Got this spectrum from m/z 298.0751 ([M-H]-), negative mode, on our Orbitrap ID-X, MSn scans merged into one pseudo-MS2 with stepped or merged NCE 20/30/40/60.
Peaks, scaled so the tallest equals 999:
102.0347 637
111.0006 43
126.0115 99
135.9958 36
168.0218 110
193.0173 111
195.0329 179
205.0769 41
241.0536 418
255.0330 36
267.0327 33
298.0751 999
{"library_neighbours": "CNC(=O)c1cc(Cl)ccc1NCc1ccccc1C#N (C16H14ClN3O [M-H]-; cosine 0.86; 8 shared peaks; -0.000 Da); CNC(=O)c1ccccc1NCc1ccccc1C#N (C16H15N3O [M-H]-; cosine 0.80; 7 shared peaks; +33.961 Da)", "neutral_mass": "299.0825", "candidate_formulas": "C16H14ClN3O (-0.5 ppm), C13H17NO5S (-1.2 ppm), C14H10FN5O2 (+1.8 ppm), C12H15FN3O3P (-3.8 ppm), C9H11ClFN9 (+4.6 ppm); 16 CHNOPSFCl formulas within 5 ppm", "formula": "C16H14ClN3O", "rdbe": "11", "smiles": "CNC(=O)c1cc(Cl)ccc1NCc1ccc(C#N)cc1"}
